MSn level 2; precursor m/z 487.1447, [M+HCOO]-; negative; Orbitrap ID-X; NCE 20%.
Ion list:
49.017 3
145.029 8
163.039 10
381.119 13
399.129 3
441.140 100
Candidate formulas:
C26H28Cl2O2 (-0.3 ppm), C18H22N10S2 (-1.2 ppm), C24H24ClFN2O3 (+1.2 ppm), C20H26O11 (-2.3 ppm); 126 CHNOPSFCl formulas within 5 ppm
Formula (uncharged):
C20H26O11
What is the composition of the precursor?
C21H27O13-
Interpreted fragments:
441.140 C20H25O11-; 381.119 C18H21O9-; 163.039 C9H7O3-; 145.029 C9H5O2-
Which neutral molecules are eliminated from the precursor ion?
CH2O2 (formic acid from the adduct) to 441.140
What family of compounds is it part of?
Lipids and lipid-like molecules > Glycerolipids
Assign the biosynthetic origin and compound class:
Shikimates and Phenylpropanoids / Phenylpropanoids (C6-C3)
Structural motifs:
ester; phenol; alcohol; glycoside; benzene ring
2D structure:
CC(=O)OCC(COC1OC(CO)C(O)C(O)C1O)OC(=O)C=Cc1ccc(O)cc1
Assigned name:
Regaloside I
What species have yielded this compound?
Lilium auratum
